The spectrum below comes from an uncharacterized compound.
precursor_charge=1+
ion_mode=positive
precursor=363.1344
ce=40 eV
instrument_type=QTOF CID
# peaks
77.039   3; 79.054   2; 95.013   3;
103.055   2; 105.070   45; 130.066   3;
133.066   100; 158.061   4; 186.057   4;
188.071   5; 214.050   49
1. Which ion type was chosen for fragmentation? [M+H]+
2. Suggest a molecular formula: C21H18N2O4
3. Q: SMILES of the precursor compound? O=C(NC1CCOc2ccccc21)c1cccc(NC(=O)c2ccco2)c1
